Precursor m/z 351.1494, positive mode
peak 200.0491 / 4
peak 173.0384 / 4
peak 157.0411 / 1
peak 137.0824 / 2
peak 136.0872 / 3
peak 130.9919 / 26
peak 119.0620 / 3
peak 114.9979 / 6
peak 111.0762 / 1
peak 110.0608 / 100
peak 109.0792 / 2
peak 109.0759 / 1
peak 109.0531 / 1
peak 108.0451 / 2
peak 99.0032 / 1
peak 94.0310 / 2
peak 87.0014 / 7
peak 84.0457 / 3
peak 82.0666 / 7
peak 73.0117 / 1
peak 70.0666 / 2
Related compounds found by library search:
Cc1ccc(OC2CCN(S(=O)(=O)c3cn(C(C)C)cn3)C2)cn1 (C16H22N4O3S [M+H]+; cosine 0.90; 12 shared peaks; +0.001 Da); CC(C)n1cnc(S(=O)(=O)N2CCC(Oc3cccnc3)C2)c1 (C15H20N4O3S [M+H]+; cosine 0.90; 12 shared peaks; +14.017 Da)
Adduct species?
[M+H]+
Molecular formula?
C16H22N4O3S
Annotated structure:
Cc1ncccc1OC1CCN(S(=O)(=O)c2cn(C(C)C)cn2)C1
Putative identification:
2-methyl-3-[(1-{[1-(propan-2-yl)-1H-imidazol-4-yl]sulfonyl}pyrrolidin-3-yl)oxy]pyridine
Instrument:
Bruker timsTOF Pro 2
Energy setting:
60 eV
CCS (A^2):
183.1
